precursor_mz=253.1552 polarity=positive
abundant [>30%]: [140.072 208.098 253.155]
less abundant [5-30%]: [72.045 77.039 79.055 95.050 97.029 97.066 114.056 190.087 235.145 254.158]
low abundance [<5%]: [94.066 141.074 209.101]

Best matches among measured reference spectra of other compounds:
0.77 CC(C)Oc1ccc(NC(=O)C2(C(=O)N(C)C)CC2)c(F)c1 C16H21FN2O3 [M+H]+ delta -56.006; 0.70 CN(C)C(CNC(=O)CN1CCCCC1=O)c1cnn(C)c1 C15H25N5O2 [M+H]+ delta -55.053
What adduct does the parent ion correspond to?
[M+H]+
Q: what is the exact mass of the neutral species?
252.1474
Which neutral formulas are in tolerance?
C13H20N2O3 (+2.1 ppm), C11H25O4P (-4.5 ppm), C8H21ClN6O (+5.5 ppm), C11H17FN6 (-7.7 ppm); 10 CHNOPSFCl formulas within 10 ppm
What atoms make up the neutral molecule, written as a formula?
C13H20N2O3
Mass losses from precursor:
C2H7N (dimethylamine or ethylamine) to 208.098
Suggested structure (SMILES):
CN(C)C(=O)C1(C(=O)NC2CC3CCC2O3)CC1
Instrument:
Bruker timsTOF Pro 2
Which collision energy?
stepped 20/40/60 eV
CCS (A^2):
159.5
